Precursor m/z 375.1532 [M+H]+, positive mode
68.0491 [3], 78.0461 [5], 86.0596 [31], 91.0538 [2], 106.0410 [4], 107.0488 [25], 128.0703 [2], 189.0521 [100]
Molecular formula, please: C17H21F3N2O4
Best-matching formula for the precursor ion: C17H22F3N2O4+
Identify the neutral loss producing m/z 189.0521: C8H14N2O3
Hydrogen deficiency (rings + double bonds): 7
What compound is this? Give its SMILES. CC(=O)N1CC(O)CC1C(=O)N(C)Cc1ccc(OCC(F)(F)F)cc1
Instrument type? Orbitrap ID-X
CE: NCE 60
